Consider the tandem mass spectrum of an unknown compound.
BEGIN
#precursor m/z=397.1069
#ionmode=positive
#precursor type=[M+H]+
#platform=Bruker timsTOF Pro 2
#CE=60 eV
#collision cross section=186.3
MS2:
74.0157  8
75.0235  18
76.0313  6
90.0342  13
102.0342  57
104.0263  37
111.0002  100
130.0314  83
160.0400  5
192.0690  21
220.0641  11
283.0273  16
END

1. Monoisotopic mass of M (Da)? 396.0989
2. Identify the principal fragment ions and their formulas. 192.0690 C13H8N2+; 111.0002 C6H4Cl+; 102.0342 C7H4N+
3. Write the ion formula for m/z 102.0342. C7H4N+
4. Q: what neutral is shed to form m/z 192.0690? C7H10ClN2O3
5. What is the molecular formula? C20H17ClN4O3
6. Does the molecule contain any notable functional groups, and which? amide, benzene ring, aryl chloride
7. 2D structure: CNC(=O)C1CN(C(=O)c2ccccc2-c2nc(-c3cccc(Cl)c3)no2)C1
